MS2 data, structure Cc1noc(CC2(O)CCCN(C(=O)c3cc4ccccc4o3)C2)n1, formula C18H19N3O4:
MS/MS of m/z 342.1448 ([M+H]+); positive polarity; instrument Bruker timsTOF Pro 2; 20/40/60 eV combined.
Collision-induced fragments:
89.0393:25[C7H5+] 145.0291:100[C9H5O2+] 206.0931:4[C10H12N3O2+] 240.1021:3[C15H14NO2+] 324.1351:39[C18H18N3O3+] 342.1452:14[C18H20N3O4+]
